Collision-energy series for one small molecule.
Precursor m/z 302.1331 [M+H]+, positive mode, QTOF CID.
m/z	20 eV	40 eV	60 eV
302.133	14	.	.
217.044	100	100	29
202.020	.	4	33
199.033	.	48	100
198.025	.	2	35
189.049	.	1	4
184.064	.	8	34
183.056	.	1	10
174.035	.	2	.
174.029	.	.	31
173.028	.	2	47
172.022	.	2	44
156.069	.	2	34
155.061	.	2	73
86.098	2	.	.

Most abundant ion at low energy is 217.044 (C11H9N2OS+); at high energy it is 199.033 (C11H7N2S+).
Determine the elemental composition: C16H19N3OS. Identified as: 3-cyclopropyl-3-ethyl-1-[2-(5-methylthiophen-2-yl)pyridin-3-yl]urea. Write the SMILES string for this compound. CCN(C(=O)Nc1cccnc1-c1ccc(C)s1)C1CC1.
